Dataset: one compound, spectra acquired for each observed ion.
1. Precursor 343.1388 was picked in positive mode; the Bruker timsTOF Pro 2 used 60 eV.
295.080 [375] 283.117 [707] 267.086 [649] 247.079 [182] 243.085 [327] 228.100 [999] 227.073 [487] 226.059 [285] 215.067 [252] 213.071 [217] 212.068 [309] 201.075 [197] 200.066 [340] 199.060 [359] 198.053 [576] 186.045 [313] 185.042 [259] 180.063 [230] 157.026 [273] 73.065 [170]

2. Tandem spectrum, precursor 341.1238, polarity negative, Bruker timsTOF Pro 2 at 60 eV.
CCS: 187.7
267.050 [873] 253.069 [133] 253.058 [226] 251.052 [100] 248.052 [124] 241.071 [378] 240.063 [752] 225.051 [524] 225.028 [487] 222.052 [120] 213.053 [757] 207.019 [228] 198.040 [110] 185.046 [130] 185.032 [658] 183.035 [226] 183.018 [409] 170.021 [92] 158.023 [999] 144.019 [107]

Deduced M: 342.1315 from 343.1388 as [M+H]+; 342.1311 from 341.1238 as [M-H]-.
{"formula": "C15H17F3N4O2", "fragments": "from the [M-H]- precursor, 267.050 C11H6F3N4O-; 253.069 C11H8F3N4-; 241.071 C10H8F3N4-; 170.021 C8H3F3N-; 158.023 C7H3F3N-", "smiles": "C(C)(C)(OC)C(=O)Nc1cc(-c2n[nH]c(C)n2)cc(C(F)(F)F)c1"}
